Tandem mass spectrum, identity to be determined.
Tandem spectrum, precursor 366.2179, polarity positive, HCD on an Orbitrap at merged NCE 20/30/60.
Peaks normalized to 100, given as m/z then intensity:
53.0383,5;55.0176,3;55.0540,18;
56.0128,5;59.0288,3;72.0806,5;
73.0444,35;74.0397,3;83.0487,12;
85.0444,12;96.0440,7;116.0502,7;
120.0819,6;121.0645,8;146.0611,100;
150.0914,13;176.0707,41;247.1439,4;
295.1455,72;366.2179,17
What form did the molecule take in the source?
[M+H]+
exact_mass_neutral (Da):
365.2115
Elemental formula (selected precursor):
C19H29FN3O3+
Identify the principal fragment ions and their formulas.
295.1455 C15H20FN2O3+; 176.0707 C10H10NO2+; 150.0914 C9H12NO+; 146.0611 C6H9FNO2+; 85.0444 C5H6F+; 83.0487 C5H7O+; 73.0444 C4H6F+; 55.0540 C4H7+
Formula:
C19H28FN3O3
Putative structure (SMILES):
COc1ccccc1C(CNC(=O)N1CCC(F)(CO)C1)N1CCCC1
